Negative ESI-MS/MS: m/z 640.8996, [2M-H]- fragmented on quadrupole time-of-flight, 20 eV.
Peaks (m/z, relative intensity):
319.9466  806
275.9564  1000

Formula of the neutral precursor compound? C10H8ClNO5S2. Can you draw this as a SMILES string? O=C(O)c1cc(S(=O)(=O)NCc2ccc(Cl)o2)cs1.
